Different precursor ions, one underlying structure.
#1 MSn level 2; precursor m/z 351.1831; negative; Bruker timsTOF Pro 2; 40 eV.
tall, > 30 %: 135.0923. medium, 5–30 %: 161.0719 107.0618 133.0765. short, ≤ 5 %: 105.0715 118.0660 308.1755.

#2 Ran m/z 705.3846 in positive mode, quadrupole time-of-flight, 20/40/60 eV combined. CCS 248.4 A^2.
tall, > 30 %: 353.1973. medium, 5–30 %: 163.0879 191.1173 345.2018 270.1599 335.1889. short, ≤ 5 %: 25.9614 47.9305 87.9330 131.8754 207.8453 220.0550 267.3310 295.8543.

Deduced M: 352.1904 from 351.1831 as [M-H]-, 352.1887 from 705.3846 as [2M+H]+.
- Which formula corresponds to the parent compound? C20H24N4O2
- Key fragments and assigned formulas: from the [2M+H]+ precursor, 353.1973 C20H25N4O2+, 335.1889 C20H23N4O+, 191.1173 C11H15N2O+, 163.0879 C9H11N2O+
- SMILES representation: O=C(Cc1n[nH]c2c1CCCC2)NC1CCN(Cc2ccccc2)C1=O
- Identify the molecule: N-(1-benzyl-2-oxopyrrolidin-3-yl)-2-(4,5,6,7-tetrahydro-1H-indazol-3-yl)acetamide
